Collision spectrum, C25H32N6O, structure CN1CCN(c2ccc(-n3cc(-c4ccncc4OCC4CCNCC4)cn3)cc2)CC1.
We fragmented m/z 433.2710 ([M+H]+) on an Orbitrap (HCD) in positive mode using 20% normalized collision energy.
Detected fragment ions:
m/z 98.0959 / 100; 336.1818 / 17
